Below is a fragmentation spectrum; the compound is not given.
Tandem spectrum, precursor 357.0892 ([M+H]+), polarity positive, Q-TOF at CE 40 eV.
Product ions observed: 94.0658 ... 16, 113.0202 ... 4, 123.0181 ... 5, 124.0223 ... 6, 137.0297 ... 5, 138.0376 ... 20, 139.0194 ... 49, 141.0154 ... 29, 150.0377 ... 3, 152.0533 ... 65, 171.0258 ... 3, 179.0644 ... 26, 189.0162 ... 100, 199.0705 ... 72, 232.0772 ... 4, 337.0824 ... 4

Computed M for [M+H]+: 357.0892 - 1.0073 = 356.0819
Accurate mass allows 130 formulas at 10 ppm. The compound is C16H15F3N2O2S (+3.6 ppm, 9 rings plus double bonds).
Going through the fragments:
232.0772 C13H11FNO2+, loss of C3H5F2NS
189.0162 C8H4F3O2+, loss of C8H12N2S
152.0533 C8H10NS+, loss of C8H6F3NO2
139.0194 C7H4FO2+, loss of C9H12F2N2S
138.0376 C7H8NS+, loss of C9H8F3NO2
137.0297 C7H7NS+, loss of C9H9F3NO2
113.0202 C6H3F2+, loss of C10H13FN2O2S
Verdict: O=C(c1c(F)cccc1OC(F)F)N1CCC(c2nccs2)CC1 (formula C16H15F3N2O2S).
